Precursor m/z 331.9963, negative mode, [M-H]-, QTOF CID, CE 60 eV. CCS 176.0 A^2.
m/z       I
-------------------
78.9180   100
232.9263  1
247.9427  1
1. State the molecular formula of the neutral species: C12H16BrNO3S
2. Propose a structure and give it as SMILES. C=CCC(CO)NS(=O)(=O)c1cc(C)cc(Br)c1
3. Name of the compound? 3-bromo-N-(1-hydroxypent-4-en-2-yl)-5-methylbenzene-1-sulfonamide
